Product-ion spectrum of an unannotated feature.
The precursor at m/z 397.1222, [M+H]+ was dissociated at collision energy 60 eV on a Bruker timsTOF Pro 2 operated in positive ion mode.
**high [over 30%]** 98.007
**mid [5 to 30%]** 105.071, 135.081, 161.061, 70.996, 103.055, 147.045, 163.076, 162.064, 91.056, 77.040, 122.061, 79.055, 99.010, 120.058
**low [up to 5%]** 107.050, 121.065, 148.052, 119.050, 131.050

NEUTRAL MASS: 396.1144
FORMULA: C21H20N2O4S
SMILES: COc1ccc2c(c1)CC(C(=O)Nc1cccc(OCc3cscn3)c1)CO2
